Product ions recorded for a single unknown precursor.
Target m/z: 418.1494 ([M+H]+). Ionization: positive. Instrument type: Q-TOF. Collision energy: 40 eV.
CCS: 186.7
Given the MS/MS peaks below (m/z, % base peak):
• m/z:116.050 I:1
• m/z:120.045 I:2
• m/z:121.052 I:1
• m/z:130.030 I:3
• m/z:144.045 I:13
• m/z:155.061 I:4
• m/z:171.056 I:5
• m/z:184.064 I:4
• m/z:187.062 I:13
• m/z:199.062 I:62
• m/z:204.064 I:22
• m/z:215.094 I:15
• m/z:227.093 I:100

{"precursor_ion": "C20H19F3N5O2+", "formula": "C20H18F3N5O2", "rdbe": "13", "smiles": "c1cccc2c(=O)n(CC)c3nnc(CNc4ccccc4OCC(F)(F)F)n3c12"}
